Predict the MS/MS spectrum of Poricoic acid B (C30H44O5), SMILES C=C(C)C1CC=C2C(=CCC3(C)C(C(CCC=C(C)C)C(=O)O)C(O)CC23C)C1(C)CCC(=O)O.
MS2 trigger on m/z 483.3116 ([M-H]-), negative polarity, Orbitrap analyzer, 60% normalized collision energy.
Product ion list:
30-100%: m/z 71.0132 [C3H3O2-],211.1480 [C16H19-],409.2738 [C27H37O3-]
5-30%: m/z 73.0289 [C3H5O2-],213.1273 [C15H17O-]
